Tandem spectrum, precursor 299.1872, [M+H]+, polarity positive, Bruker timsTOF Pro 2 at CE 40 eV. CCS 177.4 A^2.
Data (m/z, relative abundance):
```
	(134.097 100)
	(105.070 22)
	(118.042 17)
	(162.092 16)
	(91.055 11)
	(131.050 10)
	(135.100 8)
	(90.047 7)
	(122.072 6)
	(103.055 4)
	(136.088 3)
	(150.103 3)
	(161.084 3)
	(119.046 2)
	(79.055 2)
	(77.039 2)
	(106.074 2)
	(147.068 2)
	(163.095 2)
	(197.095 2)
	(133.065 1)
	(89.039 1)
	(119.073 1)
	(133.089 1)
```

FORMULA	C17H22N4O
SMILES	CCN(Cc1ccc(C(=O)N(C)C)cc1)c1nccc(C)n1
